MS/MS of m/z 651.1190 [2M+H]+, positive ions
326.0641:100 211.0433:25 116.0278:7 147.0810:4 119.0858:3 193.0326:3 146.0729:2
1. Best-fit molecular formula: C13H15N3O3S2
2. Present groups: sulfonamide, benzene ring
3. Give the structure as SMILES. Cc1nnc(NS(=O)(=O)c2cccc3c2OC(C)(C)C3)s1
4. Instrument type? Bruker timsTOF Pro 2
5. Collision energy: stepped 20/40/60 eV
6. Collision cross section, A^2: 230.7
